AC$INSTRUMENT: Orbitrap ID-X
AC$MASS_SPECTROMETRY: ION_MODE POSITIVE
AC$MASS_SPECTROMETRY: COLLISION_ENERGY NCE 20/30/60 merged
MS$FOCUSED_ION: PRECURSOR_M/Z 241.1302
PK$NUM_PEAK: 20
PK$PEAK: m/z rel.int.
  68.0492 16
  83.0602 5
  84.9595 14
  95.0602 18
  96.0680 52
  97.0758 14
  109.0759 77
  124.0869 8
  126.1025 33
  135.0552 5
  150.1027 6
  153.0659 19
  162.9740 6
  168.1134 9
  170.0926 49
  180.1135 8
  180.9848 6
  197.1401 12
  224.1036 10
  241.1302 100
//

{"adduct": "[M+H]+", "formula": "C10H16N4O3", "smiles": "Cn1cncc1CC(NC(=O)CCN)C(=O)O", "name": "Anserine", "reported_from": "Pyropia yezoensis, Caenorhabditis elegans"}
